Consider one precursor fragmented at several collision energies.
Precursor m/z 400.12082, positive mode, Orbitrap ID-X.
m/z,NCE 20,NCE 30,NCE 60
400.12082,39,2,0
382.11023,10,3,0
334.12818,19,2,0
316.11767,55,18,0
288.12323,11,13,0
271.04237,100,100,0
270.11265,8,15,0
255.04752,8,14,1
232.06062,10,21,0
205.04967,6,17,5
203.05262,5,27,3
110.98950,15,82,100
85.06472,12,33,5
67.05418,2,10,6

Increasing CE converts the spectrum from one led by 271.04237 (C15H11O3S+) to one led by 110.98950 (C5H3OS+).
Q: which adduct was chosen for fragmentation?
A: [M+H]+
Q: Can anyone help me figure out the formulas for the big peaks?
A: 382.11023 C21H20NO4S+, 316.11767 C17H18NO5+, 288.12323 C16H18NO4+, 271.04237 C15H11O3S+, 270.11265 C16H16NO3+, 255.04752 C15H11O2S+, 232.06062 C12H10NO4+, 110.98950 C5H3OS+
Q: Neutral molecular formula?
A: C21H21NO5S
Q: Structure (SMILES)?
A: COc1cccc(C2C(C(=O)c3cccs3)=C(O)C(=O)N2CC2CCCO2)c1
